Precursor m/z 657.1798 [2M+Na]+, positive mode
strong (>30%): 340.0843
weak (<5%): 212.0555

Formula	C14H15N5O2S
Instrument	Bruker timsTOF Pro 2
Collision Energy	stepped 20/40/60 eV
Ccs	236.8
